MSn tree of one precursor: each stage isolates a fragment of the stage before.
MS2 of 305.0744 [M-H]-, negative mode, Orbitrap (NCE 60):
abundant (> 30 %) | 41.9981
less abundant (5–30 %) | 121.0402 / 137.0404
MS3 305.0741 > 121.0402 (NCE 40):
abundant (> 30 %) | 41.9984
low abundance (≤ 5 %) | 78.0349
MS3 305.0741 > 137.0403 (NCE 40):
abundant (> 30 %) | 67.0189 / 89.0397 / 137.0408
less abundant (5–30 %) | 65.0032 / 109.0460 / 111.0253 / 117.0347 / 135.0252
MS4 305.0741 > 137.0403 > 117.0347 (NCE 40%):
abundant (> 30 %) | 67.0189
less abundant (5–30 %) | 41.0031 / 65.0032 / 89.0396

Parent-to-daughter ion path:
C15H11F2N2O3- -(C9H6F2O2)-> C6H5N2O-
C15H11F2N2O3- -(C7H5FN2O2)-> C8H6FO- -(FH)-> C8H5O-
- Give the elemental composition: C15H12F2N2O3
- Give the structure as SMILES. O=C(O)CC(NC(=O)c1ccncc1)c1ccc(F)cc1F
